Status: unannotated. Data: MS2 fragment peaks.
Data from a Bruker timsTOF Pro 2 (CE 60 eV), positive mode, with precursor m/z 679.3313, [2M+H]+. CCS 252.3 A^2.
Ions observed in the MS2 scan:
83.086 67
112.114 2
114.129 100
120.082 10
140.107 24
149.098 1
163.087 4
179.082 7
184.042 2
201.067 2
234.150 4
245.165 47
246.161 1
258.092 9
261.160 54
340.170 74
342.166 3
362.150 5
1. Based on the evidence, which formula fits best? C16H25N3O3S
2. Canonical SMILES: CNS(=O)(=O)c1ccc(CNC(=O)N(C)CC2CCCC2)cc1
